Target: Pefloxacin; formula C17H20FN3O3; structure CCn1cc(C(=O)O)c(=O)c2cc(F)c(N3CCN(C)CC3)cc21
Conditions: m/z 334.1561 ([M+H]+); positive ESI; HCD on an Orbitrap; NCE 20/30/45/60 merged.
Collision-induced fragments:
#Peak m/z	INTENSITY	label
42.0338	4.4	C2H4N+
58.0650	27.9	C3H8N+
70.0649	14.2	C4H8N+
72.0806	4.9	C4H10N+
176.0745	4.7	C10H9FN2+
185.0710	6.8	C11H9N2O+
190.0664	2.7	C11H9FNO+
191.0613	2.7	C10H8FN2O+
203.0617	17.7	C11H8FN2O+
204.0695	13.2	C11H9FN2O+
205.0773	38.2	C11H10FN2O+
217.0775	4.2	C12H10FN2O+
218.0853	6.2	C12H11FN2O+
219.0931	13.2	C12H12FN2O+
233.1088	100.0	C13H14FN2O+
242.1291	3.0	C14H16N3O+
245.1086	3.9	C14H14FN2O+
288.1513	4.0	C16H19FN3O+
290.1666	90.5	C16H21FN3O+
334.1561	86.4	C17H21FN3O3+
